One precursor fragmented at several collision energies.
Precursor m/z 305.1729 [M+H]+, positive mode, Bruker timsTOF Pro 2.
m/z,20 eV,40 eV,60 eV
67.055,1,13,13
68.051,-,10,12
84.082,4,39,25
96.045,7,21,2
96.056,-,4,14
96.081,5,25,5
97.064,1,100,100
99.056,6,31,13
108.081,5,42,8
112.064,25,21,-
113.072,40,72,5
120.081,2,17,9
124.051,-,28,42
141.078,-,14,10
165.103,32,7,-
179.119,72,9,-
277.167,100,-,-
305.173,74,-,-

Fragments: 165.103 C9H13N2O+; 141.078 C5H9N4O+; 124.051 C5H6N3O+; 113.072 C5H9N2O+; 108.081 C7H10N+; 99.056 C4H7N2O+; 97.064 C6H9O+; 96.081 C6H10N+
Formula: C14H20N6O2
Smiles: Cn1cc(OC2CCCC2NC(=O)Cc2cnnn2C)cn1
Name: 2-(1-methyl-1H-1,2,3-triazol-5-yl)-N-[(1S,2R)-2-[(1-methyl-1H-pyrazol-4-yl)oxy]cyclopentyl]acetamide
